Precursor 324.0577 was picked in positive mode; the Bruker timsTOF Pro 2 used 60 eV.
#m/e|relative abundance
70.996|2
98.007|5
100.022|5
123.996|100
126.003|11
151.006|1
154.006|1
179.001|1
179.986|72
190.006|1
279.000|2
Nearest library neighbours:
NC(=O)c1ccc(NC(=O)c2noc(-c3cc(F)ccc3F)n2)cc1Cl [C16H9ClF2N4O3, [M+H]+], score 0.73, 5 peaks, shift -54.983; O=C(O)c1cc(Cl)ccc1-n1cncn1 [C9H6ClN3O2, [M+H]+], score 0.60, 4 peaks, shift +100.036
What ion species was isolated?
[M+H]+
From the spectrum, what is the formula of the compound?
C14H14ClN3O2S
Product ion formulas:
100.022 C4H6NS+, 98.007 C4H4NS+
Which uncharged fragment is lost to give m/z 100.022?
C10H9ClN2O2
Inferred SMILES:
O=C(NCC)c1cc(Cl)ccc1NC(=O)c1scnc1C
